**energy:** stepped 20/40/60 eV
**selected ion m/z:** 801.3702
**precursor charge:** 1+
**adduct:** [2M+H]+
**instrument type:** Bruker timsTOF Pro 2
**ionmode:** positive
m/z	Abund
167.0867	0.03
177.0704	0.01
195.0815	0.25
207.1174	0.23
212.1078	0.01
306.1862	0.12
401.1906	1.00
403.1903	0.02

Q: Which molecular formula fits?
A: C22H28N2O3S
Q: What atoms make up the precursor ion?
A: C44H57N4O6S2+
Q: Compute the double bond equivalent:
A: 10
Q: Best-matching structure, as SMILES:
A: CS(=O)(=O)NC1CCCCC1CNC(=O)C1CC1c1ccc2ccccc2c1
